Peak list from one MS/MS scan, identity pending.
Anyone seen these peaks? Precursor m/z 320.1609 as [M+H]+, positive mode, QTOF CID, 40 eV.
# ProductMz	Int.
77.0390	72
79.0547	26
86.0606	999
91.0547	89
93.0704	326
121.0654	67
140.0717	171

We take [M+H]+, so the intact neutral weighs 320.1609 - 1.0073 = 319.1536 Da.
Candidates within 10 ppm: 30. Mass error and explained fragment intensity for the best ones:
C16H21N3O4 +1.3 ppm, 100%
C16H22ClN5 -8.6 ppm, 100%
C12H17N9O2 +9.7 ppm, 100%
While C16H21N3O4 and C16H22ClN5 explain an equal share of the peaks, the assignment goes to C16H21N3O4 (+1.3 ppm, RDBE 8).
Given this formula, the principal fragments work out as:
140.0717 C7H10NO2+, loss of C9H12N2O2
121.0654 C8H9O+, loss of C8H13N3O3
93.0704 C7H9+, loss of C9H13N3O4
91.0547 C7H7+, loss of C9H15N3O4
86.0606 C4H8NO+, loss of C12H14N2O3
77.0390 C6H5+, loss of C10H17N3O4
Bond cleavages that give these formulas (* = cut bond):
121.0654 *C(=O)C1CC2C=CC1C2
93.0704 *C1CC2C=CC1C2
91.0547 *C1CC2C=CC1C2
86.0606 *C1COCCN1*
Structure: o1nc(C2COCCN2C(=O)C2CC3C=CC2C3)nc1COC (C16H21N3O4).
